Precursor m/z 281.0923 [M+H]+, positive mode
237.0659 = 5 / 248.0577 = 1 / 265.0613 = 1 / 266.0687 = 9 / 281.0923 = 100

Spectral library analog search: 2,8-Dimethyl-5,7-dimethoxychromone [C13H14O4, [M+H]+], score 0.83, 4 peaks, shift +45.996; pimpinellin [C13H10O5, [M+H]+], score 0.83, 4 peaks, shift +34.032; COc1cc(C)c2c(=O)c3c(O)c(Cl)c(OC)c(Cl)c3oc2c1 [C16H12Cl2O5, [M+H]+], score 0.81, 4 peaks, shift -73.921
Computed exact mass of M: 280.0848
Which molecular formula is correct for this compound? C16H12N2O3
Identify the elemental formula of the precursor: C16H13N2O3+
Formula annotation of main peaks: 266.0687 C15H10N2O3+; 237.0659 C14H9N2O2+
Which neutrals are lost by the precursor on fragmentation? CH3 (a methyl radical) to 266.0687
So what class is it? Alkaloids and derivatives / Indolonaphthyridine alkaloids
Natural-product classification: Alkaloids / Tryptophan alkaloids / Carboline alkaloids
Functional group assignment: methoxy; benzene ring; pyridine; indole
2D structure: COc1c(OC)c2nccc3c4ccccc4n(c1=O)c23
State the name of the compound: 4,5-DIMETHOXYCANTHIN-6-ONE
Family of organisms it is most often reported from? Simaroubaceae
Which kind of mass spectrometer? Orbitrap ID-X
CE: 20% (normalized)
